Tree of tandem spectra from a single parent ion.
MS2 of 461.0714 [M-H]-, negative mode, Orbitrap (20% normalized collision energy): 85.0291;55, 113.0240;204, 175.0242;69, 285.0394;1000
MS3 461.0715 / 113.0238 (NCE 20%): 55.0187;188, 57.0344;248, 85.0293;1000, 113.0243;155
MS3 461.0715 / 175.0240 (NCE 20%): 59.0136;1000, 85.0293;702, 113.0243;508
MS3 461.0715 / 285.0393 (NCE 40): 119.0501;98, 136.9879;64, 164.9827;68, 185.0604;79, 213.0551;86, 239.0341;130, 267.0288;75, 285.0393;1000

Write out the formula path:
C21H17O12-, minus C16H12O9 gives C5H5O3-
C21H17O12-, minus C15H10O6 gives C6H7O6-
C21H17O12-, minus C6H8O6 gives C15H9O6-
1. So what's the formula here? C21H18O12
2. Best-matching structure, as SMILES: O=C(O)C1OC(Oc2cc3oc(-c4ccc(O)cc4)cc(=O)c3c(O)c2O)C(O)C(O)C1O
3. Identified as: Scutellarin
4. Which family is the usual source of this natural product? Lamiaceae
